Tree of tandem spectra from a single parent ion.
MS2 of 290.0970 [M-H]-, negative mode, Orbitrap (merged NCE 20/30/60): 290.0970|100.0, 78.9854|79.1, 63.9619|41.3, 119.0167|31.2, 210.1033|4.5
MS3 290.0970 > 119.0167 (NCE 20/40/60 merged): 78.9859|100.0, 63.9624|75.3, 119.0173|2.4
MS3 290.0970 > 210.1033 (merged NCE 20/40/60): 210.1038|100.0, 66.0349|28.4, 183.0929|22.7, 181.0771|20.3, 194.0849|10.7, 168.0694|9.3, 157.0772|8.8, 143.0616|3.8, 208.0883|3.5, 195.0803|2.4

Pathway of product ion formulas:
C14H16N3O2S- -(C10H9N3)-> C4H7O2S-
C14H16N3O2S- -(CH4O2S)-> C13H12N3-
So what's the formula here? C14H17N3O2S
Tentative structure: Cc1ccc2ncnc(NCC3(S(C)(=O)=O)CC3)c2c1
